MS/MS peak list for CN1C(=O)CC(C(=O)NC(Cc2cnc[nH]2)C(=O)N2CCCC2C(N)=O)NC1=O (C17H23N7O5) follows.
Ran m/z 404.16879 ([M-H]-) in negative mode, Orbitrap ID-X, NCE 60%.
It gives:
over 30%: 41.99807; 108.05629; 113.07167; 152.08254
5 to 30%: 67.02965; 81.04533; 136.05125; 167.04576
